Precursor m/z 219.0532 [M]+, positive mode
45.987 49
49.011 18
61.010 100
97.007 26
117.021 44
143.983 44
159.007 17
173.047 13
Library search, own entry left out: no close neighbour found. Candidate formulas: C6H12F3NO2S (-1.5 ppm), C8H10FNO5 (-2.5 ppm), C11H9NO4 (+2.7 ppm), C12H5N5 (-3.4 ppm); 5 CHNOPSFCl formulas within 5 ppm. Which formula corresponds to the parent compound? C11H9NO4. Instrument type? Orbitrap ID-X. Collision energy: NCE 60.
